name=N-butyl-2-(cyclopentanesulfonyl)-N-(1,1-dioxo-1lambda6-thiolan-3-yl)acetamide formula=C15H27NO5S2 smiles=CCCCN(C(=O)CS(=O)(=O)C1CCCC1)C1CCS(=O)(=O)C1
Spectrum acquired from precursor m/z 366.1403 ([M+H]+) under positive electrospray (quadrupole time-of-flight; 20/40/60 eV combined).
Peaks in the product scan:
mz,intensity,formula
192.1059,100,C8H18NO2S+
366.1407,28,C15H28NO5S2+
112.1129,26,C7H14N+
216.1057,16,C10H18NO2S+
136.0435,10,C4H10NO2S+
119.0171,8,C4H7O2S+
194.1029,6,
174.0594,6,C7H12NO2S+
168.1391,4,C10H18NO+
69.0702,3,C5H9+
116.1079,3,C6H14NO+
84.0809,3,C5H10N+
Collision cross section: 183.5
